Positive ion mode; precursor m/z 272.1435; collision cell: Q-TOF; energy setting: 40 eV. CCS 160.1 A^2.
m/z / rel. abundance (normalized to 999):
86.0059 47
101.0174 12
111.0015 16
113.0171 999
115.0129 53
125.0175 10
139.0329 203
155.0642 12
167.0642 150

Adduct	[M+H]+
Neutral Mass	271.1354
Formula	C12H21N3O2S
Groups	alcohol, methoxy, secondary amine, piperidine, thiazole
Smiles	C(OC)C(O)CNC1CCN(c2nccs2)CC1
